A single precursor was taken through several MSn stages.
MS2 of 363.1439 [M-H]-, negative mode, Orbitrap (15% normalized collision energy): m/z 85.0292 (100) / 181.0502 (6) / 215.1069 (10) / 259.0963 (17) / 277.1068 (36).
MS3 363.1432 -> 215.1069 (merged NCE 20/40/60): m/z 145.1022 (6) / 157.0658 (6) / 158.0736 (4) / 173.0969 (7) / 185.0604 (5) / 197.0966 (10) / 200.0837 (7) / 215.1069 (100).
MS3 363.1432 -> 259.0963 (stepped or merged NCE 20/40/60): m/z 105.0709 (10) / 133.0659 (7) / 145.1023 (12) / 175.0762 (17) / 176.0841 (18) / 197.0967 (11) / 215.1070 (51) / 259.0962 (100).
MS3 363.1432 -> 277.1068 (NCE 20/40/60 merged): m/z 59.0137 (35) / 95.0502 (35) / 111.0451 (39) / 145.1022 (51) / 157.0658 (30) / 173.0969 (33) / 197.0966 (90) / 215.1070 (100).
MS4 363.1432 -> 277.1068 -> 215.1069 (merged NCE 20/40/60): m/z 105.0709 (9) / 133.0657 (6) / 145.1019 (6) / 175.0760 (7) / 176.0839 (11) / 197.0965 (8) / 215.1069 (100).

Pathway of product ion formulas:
C19H23O7- -(C5H8O5)-> C14H15O2-
C19H23O7- -(C4H8O3)-> C15H15O4-
C19H23O7- -(C4H6O2)-> C15H17O5- -(CH2O3)-> C14H15O2-
Formula: C19H24O7
Smiles: C=C(C)C(=O)OC1CC(C)(O)C(=O)CC(O)C(C)=CC2OC(=O)C(=C)C21
